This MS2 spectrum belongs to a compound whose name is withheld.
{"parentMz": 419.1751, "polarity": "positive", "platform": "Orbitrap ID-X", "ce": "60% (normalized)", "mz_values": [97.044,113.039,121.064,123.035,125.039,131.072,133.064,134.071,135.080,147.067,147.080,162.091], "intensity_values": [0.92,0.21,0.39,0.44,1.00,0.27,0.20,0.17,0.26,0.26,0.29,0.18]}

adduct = [M+H]+
formula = C25H23FN2O3
groups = amide; methoxy; benzene ring; indole; aryl fluoride
smiles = COc1ccc(C(CNC(=O)COc2ccc(F)cc2)c2c[nH]c3ccccc23)cc1
